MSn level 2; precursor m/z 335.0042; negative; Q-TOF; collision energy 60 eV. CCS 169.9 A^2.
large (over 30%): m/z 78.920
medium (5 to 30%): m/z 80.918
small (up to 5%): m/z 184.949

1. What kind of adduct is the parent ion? [M-H]-
2. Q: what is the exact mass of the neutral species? 336.0110
3. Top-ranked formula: C14H13BrN2O3
4. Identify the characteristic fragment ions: 78.920 = bromide
5. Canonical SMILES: COc1ccc(NC(=O)c2ccc(C)[nH]c2=O)cc1Br
